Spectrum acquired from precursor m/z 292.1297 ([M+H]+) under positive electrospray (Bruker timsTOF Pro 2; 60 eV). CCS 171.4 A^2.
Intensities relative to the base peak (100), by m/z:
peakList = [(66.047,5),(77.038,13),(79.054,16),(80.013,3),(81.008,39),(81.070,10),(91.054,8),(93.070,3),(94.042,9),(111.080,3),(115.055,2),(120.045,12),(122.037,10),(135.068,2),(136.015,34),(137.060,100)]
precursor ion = C14H18N3O4+
fragments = 137.060 C8H9O2+, 136.015 C5H2N3O2+, 81.008 C3HN2O+, 79.054 C6H7+, 77.038 C6H5+
formula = C14H17N3O4
groups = ester; amide; furan; pyrazole
smiles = CCOC(=O)c1cc(NC(=O)c2oc(CC)cc2C)[nH]n1
